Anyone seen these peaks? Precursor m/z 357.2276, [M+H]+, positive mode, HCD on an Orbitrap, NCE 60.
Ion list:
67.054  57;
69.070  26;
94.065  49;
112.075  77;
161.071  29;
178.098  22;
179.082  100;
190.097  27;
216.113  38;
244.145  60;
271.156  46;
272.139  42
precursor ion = C20H29N4O2+
fragments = 271.156 C15H19N4O+, 244.145 C14H18N3O+, 112.075 C6H10NO+, 94.065 C6H8N+, 67.054 C5H7+
formula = C20H28N4O2
groups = amide, piperidine, furan, pyrimidine
name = N-CYCLOPENTYL-1-{2,5,6-TRIMETHYLFURO[2,3-D]PYRIMIDIN-4-YL}PIPERIDINE-3-CARBOXAMIDE
smiles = Cc1nc(N2CCCC(C(=O)NC3CCCC3)C2)c2c(C)c(C)oc2n1
